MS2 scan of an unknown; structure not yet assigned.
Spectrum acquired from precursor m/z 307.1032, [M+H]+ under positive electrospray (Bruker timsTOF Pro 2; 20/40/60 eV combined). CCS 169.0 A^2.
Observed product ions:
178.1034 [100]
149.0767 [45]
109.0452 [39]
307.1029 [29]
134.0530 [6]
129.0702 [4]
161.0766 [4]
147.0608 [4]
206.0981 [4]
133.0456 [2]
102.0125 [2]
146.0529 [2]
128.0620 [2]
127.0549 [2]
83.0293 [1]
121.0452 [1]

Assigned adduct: [M+H]+. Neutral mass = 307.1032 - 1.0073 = 306.0959 Da.
50 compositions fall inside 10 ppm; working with C14H15FN4OS (+2.8 ppm; RDBE 9).
Consistent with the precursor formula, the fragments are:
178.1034 C11H13FN+, loss of C3H3N3OS
161.0766 C11H10F+, loss of C3H6N4OS
149.0767 C10H10F+, loss of C4H6N4OS
147.0608 C10H8F+, loss of C4H8N4OS
134.0530 C9H7F+, loss of C5H9N4OS
129.0702 C10H9+, loss of C4H7FN4OS
109.0452 C7H6F+, loss of C7H10N4OS; fluorobenzyl
Solution: 2-[2-(3-fluorophenyl)pyrrolidin-1-yl]-N-(1,3,4-thiadiazol-2-yl)acetamide (C14H15FN4OS), SMILES O=C(CN1CCCC1c1cccc(F)c1)Nc1nncs1.
